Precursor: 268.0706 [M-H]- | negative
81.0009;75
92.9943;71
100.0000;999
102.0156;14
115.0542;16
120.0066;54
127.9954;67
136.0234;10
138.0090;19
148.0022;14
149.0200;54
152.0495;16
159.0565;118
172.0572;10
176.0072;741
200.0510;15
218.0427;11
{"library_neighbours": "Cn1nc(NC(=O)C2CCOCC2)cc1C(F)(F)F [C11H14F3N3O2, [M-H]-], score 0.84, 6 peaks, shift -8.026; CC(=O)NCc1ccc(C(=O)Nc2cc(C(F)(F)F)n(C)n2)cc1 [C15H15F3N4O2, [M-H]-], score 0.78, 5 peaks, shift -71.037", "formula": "C12H10F3N3O", "precursor_ion": "C12H9F3N3O-", "fragments": "176.0072 C5HF3N3O-; 120.0066 C4HF3N-; 100.0000 C4F2N-", "name": "4-methyl-N-[3-(trifluoromethyl)-1H-pyrazol-5-yl]benzamide", "smiles": "[nH]1nc(C(F)(F)F)cc1NC(=O)c1ccc(C)cc1", "instrument": "Bruker timsTOF Pro 2", "collision_energy": "60 eV", "ccs": "163.5"}
